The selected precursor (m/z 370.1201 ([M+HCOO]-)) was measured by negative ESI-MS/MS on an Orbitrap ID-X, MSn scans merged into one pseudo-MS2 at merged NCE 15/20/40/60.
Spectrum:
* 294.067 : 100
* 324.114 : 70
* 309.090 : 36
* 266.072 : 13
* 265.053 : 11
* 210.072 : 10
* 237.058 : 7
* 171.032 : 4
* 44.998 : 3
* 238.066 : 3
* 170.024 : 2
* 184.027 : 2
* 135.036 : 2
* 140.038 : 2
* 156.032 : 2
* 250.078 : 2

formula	C18H16FN3O2
smiles	COc1cc2c(cc1OC)-c1[nH]nc(Nc3cccc(F)c3)c1C2
